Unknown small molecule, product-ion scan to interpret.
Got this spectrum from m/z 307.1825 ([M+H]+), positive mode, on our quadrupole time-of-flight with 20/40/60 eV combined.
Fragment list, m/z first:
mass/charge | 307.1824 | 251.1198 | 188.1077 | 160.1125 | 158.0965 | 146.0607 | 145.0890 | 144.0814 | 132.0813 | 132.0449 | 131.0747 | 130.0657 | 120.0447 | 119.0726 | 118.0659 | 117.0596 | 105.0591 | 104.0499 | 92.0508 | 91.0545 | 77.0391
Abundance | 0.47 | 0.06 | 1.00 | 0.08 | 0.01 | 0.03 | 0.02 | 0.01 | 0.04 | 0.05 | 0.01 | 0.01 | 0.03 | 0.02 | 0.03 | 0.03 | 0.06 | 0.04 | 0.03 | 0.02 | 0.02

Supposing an [M+H]+ ion, M works out to 307.1825 - 1.0073 = 306.1752 Da.
Elemental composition C17H23FN2O2 (+2.8 ppm, RDBE 7), picked from 19 formulas within 10 ppm.
Breaking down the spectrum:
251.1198 C13H16FN2O2+, loss of C4H8
160.1125 C11H14N+, loss of C6H10FNO2
132.0813 C9H10N+, loss of C8H14FNO2
132.0449 C8H6NO+, loss of C9H18FNO
120.0447 C7H6NO+, loss of C10H18FNO
105.0591 C4H8FNO+, loss of C13H16NO
104.0499 C7H6N+, loss of C10H18FNO2
Give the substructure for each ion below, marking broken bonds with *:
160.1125 *c1ccc(N2CCCCC2)cc1
The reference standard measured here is [(2S,4S)-4-fluoro-1-[4-(piperidin-1-yl)benzoyl]pyrrolidin-2-yl]methanol, C17H23FN2O2, O=C(c1ccc(N2CCCCC2)cc1)N1CC(F)CC1CO.
